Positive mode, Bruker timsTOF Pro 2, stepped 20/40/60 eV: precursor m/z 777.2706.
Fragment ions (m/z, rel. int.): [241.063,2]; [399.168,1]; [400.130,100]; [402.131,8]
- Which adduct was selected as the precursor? [2M+Na]+
- Determine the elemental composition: C18H23N3O4S
- Fragment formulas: 400.130 C18H23N3NaO4S+
- Structure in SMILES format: CNC(=O)C1CCS(=O)(=O)C12CN(C(=O)NC1Cc3ccccc3C1)C2
